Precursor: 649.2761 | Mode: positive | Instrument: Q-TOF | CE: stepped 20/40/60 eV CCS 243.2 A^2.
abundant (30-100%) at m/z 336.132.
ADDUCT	[2M+Na]+
FORMULA	C17H19N3O3
